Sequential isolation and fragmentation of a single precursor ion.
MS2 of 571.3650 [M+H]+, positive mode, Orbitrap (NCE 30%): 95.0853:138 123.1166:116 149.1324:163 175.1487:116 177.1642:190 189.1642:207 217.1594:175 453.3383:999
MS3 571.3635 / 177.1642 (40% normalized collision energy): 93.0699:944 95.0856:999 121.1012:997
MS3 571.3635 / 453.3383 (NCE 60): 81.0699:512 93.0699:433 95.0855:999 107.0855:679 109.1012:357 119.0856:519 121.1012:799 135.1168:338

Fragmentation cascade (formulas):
C34H51O7+, minus C21H30O7 gives C13H21+
C34H51O7+, minus C4H6O4 gives C30H45O3+
1. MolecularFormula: C34H50O7
2. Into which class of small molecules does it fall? Lipids and lipid-like molecules > Prenol lipids > Triterpenoids
3. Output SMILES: C1CC2(C)C(=CC(=O)C3C4(C)CCC(OC(=O)CCC(=O)O)C(C)(C)C4CCC32C)C2CC(C)(C(=O)O)CCC12C
4. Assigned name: carbenoxolone
